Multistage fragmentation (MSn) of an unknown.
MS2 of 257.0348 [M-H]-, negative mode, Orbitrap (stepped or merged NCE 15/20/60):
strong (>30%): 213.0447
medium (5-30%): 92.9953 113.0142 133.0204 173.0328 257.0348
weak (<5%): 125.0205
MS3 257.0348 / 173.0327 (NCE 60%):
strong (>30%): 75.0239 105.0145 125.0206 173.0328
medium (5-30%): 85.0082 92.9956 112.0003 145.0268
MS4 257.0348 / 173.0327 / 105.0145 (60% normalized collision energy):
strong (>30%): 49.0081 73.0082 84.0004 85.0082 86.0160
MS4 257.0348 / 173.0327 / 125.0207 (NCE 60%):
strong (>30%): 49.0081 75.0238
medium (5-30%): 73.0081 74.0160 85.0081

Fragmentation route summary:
C8H6F5N2O2-, minus CH2F2O2 gives C7H4F3N2-, minus FHN2 gives C7H3F2-
Q: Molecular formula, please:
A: C8H7F5N2O2
Q: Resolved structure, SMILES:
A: CCn1nc(C(F)(F)F)c(C(=O)O)c1C(F)F
Q: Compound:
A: 5-(difluoromethyl)-1-ethyl-3-(trifluoromethyl)-1H-pyrazole-4-carboxylic acid
